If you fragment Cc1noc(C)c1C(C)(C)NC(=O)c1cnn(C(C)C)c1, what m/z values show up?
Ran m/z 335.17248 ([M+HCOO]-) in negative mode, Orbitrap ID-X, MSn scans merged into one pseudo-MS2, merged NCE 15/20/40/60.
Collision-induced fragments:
289.16699 [8%] | 289.12816 [2%] | 152.08301 [19%] | 44.99784 [100%] | 41.99837 [8%].
